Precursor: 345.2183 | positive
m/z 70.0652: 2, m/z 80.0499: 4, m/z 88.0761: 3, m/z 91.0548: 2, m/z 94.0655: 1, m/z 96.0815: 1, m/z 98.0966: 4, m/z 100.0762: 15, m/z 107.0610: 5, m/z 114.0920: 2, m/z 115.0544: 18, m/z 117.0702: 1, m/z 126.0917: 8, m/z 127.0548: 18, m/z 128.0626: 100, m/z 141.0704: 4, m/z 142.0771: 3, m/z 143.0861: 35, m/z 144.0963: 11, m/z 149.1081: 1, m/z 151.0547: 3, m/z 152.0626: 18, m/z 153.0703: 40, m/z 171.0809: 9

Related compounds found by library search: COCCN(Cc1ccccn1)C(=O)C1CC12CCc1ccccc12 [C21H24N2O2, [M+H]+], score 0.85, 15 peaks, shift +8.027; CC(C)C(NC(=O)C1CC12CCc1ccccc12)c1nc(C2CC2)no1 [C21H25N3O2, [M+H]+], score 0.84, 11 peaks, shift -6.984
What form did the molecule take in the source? [M+H]+
What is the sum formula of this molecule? C20H28N2O3
Fragment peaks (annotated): 171.0809 C12H11O+; 153.0703 C12H9+; 152.0626 C12H8+; 143.0861 C11H11+; 128.0626 C10H8+; 127.0548 C10H7+; 115.0544 C9H7+; 100.0762 C5H10NO+
Are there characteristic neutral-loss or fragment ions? 100.0762 = methylene-morpholinium
Predicted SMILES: CN(CC(O)CN1CCOCC1)C(=O)C1CC12CCc1ccccc12
Instrument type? Bruker timsTOF Pro 2
Collision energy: 60 eV
CCS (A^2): 183.7
